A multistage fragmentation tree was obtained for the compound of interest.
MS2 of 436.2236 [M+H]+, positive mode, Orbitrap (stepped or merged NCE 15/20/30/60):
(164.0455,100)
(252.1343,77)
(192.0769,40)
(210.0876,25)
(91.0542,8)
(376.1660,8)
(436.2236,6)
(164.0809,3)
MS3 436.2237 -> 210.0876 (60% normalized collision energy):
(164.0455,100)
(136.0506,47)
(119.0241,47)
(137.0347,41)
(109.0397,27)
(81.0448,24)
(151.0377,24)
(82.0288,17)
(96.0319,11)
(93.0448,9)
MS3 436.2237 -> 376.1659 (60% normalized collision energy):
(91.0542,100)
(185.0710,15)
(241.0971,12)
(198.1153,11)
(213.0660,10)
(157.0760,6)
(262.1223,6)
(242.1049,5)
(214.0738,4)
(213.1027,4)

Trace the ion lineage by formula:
C25H30N3O4+ -(C16H18O)-> C9H12N3O3+
C25H30N3O4+ -(C3H8O)-> C22H22N3O3+
Q: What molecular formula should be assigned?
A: C25H29N3O4
Q: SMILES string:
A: c1ccccc1COc1ccc(C2NC(=O)NC3=C2C(=O)N(CCCOC(C)C)C3)cc1
Q: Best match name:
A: 4-(4-(benzyloxy)phenyl)-6-(3-isopropoxypropyl)-3,4,6,7-tetrahydro-1H-pyrrolo(3,4-d)pyrimidine-2,5-dione
